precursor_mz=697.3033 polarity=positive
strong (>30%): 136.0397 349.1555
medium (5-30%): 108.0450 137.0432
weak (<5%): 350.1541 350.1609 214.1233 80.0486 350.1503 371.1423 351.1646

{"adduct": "[2M+H]+", "formula": "C21H20N2O3", "name": "N-(2-{[1,1'-biphenyl]-2-yloxy}ethyl)-2-(2-oxo-1,2-dihydropyridin-1-yl)acetamide", "smiles": "O=C(Cn1ccccc1=O)NCCOc1ccccc1-c1ccccc1", "instrument": "Bruker timsTOF Pro 2", "collision_energy": "20/40/60 eV combined", "ccs": "255.8"}
